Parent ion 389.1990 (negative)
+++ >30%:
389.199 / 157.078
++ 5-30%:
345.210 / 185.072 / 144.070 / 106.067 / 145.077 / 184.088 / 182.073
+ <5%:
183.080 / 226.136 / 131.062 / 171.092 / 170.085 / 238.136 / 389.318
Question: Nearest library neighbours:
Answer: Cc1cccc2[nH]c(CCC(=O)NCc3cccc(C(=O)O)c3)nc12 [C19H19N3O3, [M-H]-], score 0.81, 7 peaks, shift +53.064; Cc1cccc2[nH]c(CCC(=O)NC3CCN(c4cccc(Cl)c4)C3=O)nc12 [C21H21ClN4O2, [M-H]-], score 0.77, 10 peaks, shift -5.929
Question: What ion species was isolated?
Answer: [M-H]-
Question: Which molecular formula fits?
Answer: C23H26N4O2
Question: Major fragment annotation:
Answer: 345.210 C22H25N4-, 185.072 C11H9N2O-, 184.088 C11H10N3-, 182.073 C11H8N3-, 157.078 C10H9N2-, 145.077 C9H9N2-, 144.070 C9H8N2-, 106.067 C7H8N-
Question: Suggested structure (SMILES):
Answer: Cc1ccc(N2CCCC(NC(=O)CCc3nc4c(C)cccc4[nH]3)C2=O)cc1
Question: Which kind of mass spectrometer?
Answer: Bruker timsTOF Pro 2
Question: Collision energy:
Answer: 20/40/60 eV combined
Question: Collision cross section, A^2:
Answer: 195.1
